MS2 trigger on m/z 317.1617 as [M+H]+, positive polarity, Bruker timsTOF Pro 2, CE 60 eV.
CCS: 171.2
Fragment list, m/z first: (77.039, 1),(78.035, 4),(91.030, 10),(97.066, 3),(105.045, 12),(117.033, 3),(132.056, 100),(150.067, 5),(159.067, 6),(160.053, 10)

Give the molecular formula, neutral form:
C16H20N4O3
Library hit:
4-{3-methyl-3H-imidazo[4,5-b]pyridine-7-carbonyl}-1,8-dioxa-4-azaspiro[5.5]undecane
Top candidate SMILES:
Cn1cnc2c(C(=O)N3CCOC4(CCCOC4)C3)ccnc21
